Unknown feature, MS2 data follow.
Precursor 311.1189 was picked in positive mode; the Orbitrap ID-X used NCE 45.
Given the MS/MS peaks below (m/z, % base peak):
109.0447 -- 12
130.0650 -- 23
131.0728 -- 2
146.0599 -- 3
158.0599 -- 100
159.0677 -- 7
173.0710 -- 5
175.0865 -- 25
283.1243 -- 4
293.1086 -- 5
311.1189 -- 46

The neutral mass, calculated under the [M+H]+ assumption, is 311.1189 - 1.0073 = 310.1116 Da.
24 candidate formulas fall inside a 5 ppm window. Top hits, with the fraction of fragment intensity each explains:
C18H15FN2O2 -0.4 ppm, 100%
C8H13F3N8O2 +0.9 ppm, 100%
C21H14N2O +3.3 ppm, 88%
C15H16F2N2O3 -4.1 ppm, 95%
C11H12F2N8O +4.5 ppm, 95%
Both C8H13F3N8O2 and C18H15FN2O2 rationalize the MS/MS pattern to the same extent, and the correct formula is C18H15FN2O2 (-0.4 ppm, RDBE 12).
Product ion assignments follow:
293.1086 C18H14FN2O+, loss of water (H2O)
175.0865 C10H11N2O+, loss of C8H5FO
173.0710 C10H9N2O+, loss of C8H7FO
159.0677 C10H9NO+, loss of C8H7FNO
158.0599 C10H8NO+, loss of C8H8FNO
130.0650 C9H8N+, loss of C9H8FNO2
109.0447 C7H6F+, loss of C11H10N2O2; fluorobenzyl
Q: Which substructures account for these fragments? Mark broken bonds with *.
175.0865 *NCc1ccc(-c2ccoc2)nc1
173.0710 *NCc1ccc(-c2ccoc2)nc1
159.0677 *Cc1ccc(-c2ccoc2)nc1
158.0599 *Cc1ccc(-c2ccoc2)nc1
Taken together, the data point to O=C(Cc1ccc(F)cc1)NCc1ccc(-c2ccoc2)nc1 (C18H15FN2O2).
